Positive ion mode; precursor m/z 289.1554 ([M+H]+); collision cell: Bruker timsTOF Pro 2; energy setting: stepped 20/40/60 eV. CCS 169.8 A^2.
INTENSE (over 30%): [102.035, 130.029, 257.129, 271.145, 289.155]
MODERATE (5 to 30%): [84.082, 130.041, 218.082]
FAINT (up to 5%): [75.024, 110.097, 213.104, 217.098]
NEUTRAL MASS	288.1474
NEUTRAL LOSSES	H2O (water) to 271.145, CH4O (methanol) to 257.129
FORMULA	C16H20N2O3
SMILES	CC1(C)CN(C(=O)c2ccc(C#N)cc2)CC(COC)O1
